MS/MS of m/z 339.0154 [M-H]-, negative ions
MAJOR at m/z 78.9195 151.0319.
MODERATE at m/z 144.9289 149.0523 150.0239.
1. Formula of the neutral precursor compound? C14H14BrFN2O2
2. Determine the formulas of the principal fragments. 151.0319 C7H4FN2O-, 150.0239 C7H3FN2O-, 149.0523 C8H6FN2-, 144.9289 C4H2BrO-, 78.9195 Br-
3. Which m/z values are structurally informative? 78.9195 = bromide
4. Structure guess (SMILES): CC(C)Nc1cc(F)ccc1NC(=O)c1occc1Br
5. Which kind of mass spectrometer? Bruker timsTOF Pro 2
6. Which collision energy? 60 eV
7. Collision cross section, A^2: 166.8
